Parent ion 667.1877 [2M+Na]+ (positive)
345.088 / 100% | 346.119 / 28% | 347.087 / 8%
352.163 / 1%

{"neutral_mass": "322.0987", "formula": "C15H18N2O4S", "instrument": "Bruker timsTOF Pro 2", "collision_energy": "20 eV", "ccs": "243.3"}
